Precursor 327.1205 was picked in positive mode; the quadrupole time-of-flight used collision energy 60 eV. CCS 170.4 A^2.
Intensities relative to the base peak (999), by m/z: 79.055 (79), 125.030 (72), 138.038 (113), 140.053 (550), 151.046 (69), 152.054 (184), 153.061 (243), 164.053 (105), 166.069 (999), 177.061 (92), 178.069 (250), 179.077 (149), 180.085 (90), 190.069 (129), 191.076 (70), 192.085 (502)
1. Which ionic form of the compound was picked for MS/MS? [M+H]+
2. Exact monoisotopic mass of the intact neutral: 326.1123
3. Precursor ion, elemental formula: C15H23N2O2S2+
4. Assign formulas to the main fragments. 192.085 C11H14NS+; 166.069 C9H12NS+; 140.053 C7H10NS+
5. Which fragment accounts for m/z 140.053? C7H10NS+
6. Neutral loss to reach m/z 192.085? C4H9NO2S
7. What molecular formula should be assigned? C15H22N2O2S2
8. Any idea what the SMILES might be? O=S(=O)(C1CC1)N1CCCC(c2nc3c(s2)CCCC3)C1
